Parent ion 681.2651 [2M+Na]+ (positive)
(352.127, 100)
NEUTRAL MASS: 329.1376
FORMULA: C17H19N3O4
FRAGMENTS: 352.127 C17H19N3NaO4+
INSTRUMENT: Bruker timsTOF Pro 2
COLLISION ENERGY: stepped 20/40/60 eV
CCS: 246.3
